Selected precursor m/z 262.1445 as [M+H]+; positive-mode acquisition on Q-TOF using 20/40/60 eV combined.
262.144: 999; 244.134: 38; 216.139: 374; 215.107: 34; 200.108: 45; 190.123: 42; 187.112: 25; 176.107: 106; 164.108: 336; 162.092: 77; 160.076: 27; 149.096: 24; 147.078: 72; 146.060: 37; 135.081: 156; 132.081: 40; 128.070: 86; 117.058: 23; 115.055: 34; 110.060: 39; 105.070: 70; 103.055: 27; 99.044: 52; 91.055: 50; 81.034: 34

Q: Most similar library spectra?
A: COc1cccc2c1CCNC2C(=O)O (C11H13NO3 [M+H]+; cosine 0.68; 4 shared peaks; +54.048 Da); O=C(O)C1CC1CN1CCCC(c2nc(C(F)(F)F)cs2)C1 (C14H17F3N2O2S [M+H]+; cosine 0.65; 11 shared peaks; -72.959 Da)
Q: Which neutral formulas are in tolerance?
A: C12H20FNO4 (-1.6 ppm), C15H19NO3 (+2.8 ppm), C8H16FN7O2 (+8.7 ppm); 9 CHNOPSFCl formulas within 10 ppm
Q: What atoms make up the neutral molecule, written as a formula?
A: C15H19NO3
Q: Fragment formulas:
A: 216.139 C14H18NO+; 176.107 C11H14NO+; 164.108 C10H14NO+; 162.092 C10H12NO+; 135.081 C9H11O+; 128.070 C6H10NO2+; 105.070 C8H9+; 99.044 C5H7O2+
Q: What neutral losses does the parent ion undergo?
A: CH2O2 (formic acid (or H2O + CO)) to 216.139
Q: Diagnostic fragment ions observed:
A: 91.055 = benzyl/tropylium
Q: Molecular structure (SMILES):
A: O=C(O)C(C1CC1)N1CCc2c(cccc2OC)C1
Q: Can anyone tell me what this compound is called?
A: 2-cyclopropyl-2-(5-methoxy-1,2,3,4-tetrahydroisoquinolin-2-yl)acetic acid
